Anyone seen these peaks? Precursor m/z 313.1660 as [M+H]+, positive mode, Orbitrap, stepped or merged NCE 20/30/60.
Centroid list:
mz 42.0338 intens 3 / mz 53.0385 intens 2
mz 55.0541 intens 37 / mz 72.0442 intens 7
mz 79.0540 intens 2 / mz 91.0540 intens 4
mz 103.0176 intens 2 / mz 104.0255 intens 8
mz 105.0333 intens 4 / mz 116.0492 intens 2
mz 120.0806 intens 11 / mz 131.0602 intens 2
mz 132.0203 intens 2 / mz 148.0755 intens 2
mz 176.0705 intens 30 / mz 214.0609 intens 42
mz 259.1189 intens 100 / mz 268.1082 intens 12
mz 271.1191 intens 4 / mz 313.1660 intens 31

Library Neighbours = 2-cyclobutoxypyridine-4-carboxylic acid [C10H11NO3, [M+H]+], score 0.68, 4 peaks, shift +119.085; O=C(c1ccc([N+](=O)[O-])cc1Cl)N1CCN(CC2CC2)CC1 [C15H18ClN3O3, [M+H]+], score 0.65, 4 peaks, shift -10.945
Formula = C17H20N4O2
Fragments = 268.1082 C15H14N3O2+, 259.1189 C13H15N4O2+, 214.0609 C11H8N3O2+, 176.0705 C10H10NO2+, 55.0541 C4H7+
Smiles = CN(C)C(=O)c1ccc(C(=O)Nc2cnn(CC3CC3)c2)cc1
